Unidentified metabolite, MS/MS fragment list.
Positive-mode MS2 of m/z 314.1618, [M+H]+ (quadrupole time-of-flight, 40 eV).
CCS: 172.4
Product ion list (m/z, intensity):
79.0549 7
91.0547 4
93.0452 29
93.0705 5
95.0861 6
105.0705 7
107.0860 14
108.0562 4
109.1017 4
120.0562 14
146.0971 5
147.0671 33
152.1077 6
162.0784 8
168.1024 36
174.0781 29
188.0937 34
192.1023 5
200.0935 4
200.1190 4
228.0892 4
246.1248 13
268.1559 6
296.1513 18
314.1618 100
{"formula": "C16H19N5O2", "smiles": "O=C(O)C1CC2CCC1CN(c1cncc(-n3cccn3)n1)C2"}
